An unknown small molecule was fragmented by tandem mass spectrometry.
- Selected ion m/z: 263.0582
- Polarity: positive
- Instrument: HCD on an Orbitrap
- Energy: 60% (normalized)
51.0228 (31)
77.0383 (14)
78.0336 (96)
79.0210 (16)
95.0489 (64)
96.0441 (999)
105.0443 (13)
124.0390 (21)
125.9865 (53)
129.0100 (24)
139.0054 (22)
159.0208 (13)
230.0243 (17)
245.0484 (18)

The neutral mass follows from [M+H]+ as 263.0582 - 1.0073 = 262.0509 Da.
Of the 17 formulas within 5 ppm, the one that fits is C13H11ClN2O2 (+0.1 ppm, RDBE 9).
Main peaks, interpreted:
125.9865 C6H3ClO+, loss of C7H9N2O
78.0336 C5H4N+, loss of C8H8ClNO2
Bond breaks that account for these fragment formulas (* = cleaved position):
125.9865 *Oc1cc(*)ccc1Cl
78.0336 *c1ccccn1
This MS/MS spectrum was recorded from COc1cc(NC(=O)c2ccccn2)ccc1Cl, which has the formula C13H11ClN2O2.
